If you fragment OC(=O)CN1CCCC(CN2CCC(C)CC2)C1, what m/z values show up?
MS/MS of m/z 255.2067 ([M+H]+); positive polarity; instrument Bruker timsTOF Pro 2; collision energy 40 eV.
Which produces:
>30%:
102.056 [C4H8NO2+]	112.113 [C7H14N+]	156.102 [C8H14NO2+]
5-30%:
74.061 [C3H8NO+]	110.097 [C7H12N+]	255.207 [C14H27N2O2+]
<5%:
70.066 [C4H8N+]	88.040 [C3H6NO2+]	97.089 [C6H11N+]	128.071 [C6H10NO2+]	128.107 [C7H14NO+]
